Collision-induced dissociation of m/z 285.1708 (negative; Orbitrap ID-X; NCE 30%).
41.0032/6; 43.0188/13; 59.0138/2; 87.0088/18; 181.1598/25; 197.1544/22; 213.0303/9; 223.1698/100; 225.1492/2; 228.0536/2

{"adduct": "[M-H]-", "candidate_formulas": "C11H22F4N4 (+0.1 ppm), C15H26O5 (+0.2 ppm), C16H30S2 (-2.9 ppm); 6 CHNOPSFCl formulas within 5 ppm", "formula": "C15H26O5", "fragments": "223.1698 C14H23O2-; 197.1544 C12H21O2-; 181.1598 C12H21O-", "class": "Fatty Acyls / Fatty acids and conjugates", "smiles": "C=CCCCCCCCCC(C(=O)O)C(O)CC(=O)O"}
